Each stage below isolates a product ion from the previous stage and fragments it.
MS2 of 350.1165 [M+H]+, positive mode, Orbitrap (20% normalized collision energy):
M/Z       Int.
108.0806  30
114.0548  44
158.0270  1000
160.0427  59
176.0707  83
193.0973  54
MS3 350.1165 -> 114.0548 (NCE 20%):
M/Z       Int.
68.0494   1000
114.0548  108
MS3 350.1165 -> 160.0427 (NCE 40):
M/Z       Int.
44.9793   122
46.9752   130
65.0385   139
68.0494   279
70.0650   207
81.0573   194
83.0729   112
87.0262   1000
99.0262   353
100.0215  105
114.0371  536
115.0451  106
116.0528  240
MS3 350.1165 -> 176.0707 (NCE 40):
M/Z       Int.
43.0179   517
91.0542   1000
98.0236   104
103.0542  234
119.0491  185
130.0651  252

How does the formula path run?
C16H20N3O4S+ -(C11H12N2O2S)-> C5H8NO2+
C16H20N3O4S+ -(C10H10N2O2)-> C6H10NO2S+
C16H20N3O4S+ -(C6H10N2O2S)-> C10H10NO2+
Best-fit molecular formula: C16H19N3O4S
Class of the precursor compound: Carboxylic acids and derivatives / Amino acids, peptides, and analogues
What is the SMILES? CC1=C(C(=O)O)N2C(=O)C(NC(=O)C(N)C3=CCC=CC3)C2SC1
Which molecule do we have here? cephradine
